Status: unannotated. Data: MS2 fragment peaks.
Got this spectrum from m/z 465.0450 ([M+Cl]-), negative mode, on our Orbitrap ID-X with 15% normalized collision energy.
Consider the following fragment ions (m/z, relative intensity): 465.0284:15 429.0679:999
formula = C21H19ClN2O4S
smiles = COc1ccc(NC(=O)c2ccc(Cl)c(S(=O)(=O)Nc3cccc(C)c3)c2)cc1
